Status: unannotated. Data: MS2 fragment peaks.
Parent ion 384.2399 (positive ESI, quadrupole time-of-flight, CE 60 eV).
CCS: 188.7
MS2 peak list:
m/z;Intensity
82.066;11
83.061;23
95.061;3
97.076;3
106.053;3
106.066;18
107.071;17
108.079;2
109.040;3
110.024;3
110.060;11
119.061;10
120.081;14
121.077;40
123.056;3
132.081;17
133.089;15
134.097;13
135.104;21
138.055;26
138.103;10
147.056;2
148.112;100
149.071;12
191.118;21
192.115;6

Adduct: [M+H]+
Formula: C21H29N5O2
Smiles: CCN1C(=O)CC(C(=O)NCC(C)(C)c2ccc(C)cn2)C1c1nccn1C
